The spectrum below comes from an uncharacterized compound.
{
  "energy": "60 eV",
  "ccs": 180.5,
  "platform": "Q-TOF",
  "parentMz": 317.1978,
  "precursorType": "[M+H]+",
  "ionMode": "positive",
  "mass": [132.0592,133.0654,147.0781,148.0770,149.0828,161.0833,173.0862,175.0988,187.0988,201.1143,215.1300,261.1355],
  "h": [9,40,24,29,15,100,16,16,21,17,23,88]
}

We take [M+H]+, so the intact neutral weighs 317.1978 - 1.0073 = 316.1905 Da.
18 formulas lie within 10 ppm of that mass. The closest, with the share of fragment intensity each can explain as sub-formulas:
C17H24N4O2 +1.9 ppm, 92%
C15H29N2O3P -3.3 ppm, 79%
C12H25ClN8 +4.6 ppm, 46%
C16H28O6 +6.1 ppm, 71%
C10H21FN10O +6.8 ppm, 53%
Formula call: C17H24N4O2 | +1.9 ppm | RDBE 8
Interpretation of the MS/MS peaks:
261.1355 C13H17N4O2+, loss of butene (C4H8)
215.1300 C12H15N4+, loss of C5H10O2
201.1143 C11H13N4+, loss of C6H12O2
187.0988 C10H11N4+, loss of C7H14O2
175.0988 C9H11N4+, loss of C8H14O2
161.0833 C8H9N4+, loss of C9H16O2
148.0770 C9H10NO+, loss of C8H15N3O
Fragment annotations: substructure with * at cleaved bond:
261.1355 *OC(=O)C1CCN(c2ccnc3c2cnn3C)CC1
215.1300 *C1CCN(c2ccnc3c2cnn3C)CC1
Pretty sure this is tert-butyl 1-{1-methyl-1H-pyrazolo[3,4-b]pyridin-4-yl}piperidine-4-carboxylate, C17H24N4O2, SMILES Cn1ncc2c(N3CCC(C(=O)OC(C)(C)C)CC3)ccnc21.
